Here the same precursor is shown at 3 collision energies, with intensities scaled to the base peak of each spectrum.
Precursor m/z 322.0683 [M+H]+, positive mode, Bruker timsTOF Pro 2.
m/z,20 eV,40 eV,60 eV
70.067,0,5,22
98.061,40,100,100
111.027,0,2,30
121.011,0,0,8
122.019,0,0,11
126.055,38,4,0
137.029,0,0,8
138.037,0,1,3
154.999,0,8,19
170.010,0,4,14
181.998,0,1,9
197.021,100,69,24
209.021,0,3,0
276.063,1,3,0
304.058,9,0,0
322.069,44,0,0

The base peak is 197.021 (C8H9N2S2+) when the collision energy is low and 98.061 (C5H8NO+) when it is high.
FRAGMENTS	197.021 C8H9N2S2+; 126.055 C6H8NO2+; 98.061 C5H8NO+; 70.067 C4H8N+
FORMULA	C14H15N3O2S2
SMILES	C1CC(=O)N(CC(=O)Nc2nc(-c3ccc(C)s3)cs2)C1
